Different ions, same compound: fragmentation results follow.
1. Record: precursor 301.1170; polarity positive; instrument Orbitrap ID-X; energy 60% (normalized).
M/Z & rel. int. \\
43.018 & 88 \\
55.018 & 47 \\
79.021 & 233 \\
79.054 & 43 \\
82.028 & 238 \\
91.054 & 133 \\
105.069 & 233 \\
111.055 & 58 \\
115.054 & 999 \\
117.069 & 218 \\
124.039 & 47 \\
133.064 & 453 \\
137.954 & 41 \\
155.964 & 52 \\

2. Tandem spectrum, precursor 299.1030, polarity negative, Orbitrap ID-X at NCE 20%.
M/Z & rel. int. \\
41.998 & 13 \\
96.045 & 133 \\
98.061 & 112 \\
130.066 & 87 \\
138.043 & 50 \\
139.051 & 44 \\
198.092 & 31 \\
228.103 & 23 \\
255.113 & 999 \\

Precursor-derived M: 300.1097 from 301.1170 as [M+H]+; 300.1103 from 299.1030 as [M-H]-.
Formula: C16H16N2O4
Fragments: from the [M+H]+ precursor, 133.064 C9H9O+; 117.069 C9H9+; 115.054 C9H7+; 105.069 C8H9+; 82.028 C4H4NO+
Smiles: c1cccc2c1CCC2(NC(=O)c1c(C)noc1C)C(=O)O
